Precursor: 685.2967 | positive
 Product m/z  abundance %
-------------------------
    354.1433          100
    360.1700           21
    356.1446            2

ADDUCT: [2M+Na]+
FORMULA: C17H21N3O4
PRECURSOR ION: C34H42N6NaO8+
INSTRUMENT: Bruker timsTOF Pro 2
COLLISION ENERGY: 40 eV
CCS: 265.3
